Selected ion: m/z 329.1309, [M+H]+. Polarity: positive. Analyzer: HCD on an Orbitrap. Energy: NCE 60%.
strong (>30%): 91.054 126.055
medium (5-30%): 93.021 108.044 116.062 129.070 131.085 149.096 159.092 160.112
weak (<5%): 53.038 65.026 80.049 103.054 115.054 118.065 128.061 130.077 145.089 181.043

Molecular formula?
C18H20N2O2S
Which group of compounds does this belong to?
Benzenoids > Tetralins
SMILES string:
C1CCc2cc(OC(=S)N(C)c3cccc(OC)n3)ccc2C1
Substance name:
Liranaftate
